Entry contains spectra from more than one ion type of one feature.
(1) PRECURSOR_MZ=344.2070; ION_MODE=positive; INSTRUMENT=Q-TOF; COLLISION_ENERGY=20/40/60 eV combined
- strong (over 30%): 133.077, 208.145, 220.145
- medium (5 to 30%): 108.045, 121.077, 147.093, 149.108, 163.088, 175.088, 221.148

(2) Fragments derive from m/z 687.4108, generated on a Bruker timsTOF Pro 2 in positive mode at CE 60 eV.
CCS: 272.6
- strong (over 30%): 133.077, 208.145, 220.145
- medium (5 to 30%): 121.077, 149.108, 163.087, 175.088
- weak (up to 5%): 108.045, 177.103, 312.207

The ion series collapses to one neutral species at 343.1997 from 344.2070 as [M+H]+; 343.2018 from 687.4108 as [2M+H]+.
Question: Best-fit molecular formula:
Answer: C18H25N5O2
Question: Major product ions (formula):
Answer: from the [M+H]+ precursor, 220.145 C12H18N3O+, 208.145 C11H18N3O+, 175.088 C10H11N2O+, 133.077 C8H9N2+, 121.077 C7H9N2+
Question: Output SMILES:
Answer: CCN1C(=O)CCC(CNC(=O)c2[nH]ccc2C)C1c1cnn(C)c1
Question: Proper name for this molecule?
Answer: N-{[(2S,3R)-1-ethyl-2-(1-methyl-1H-pyrazol-4-yl)-6-oxopiperidin-3-yl]methyl}-3-methyl-1H-pyrrole-2-carboxamide
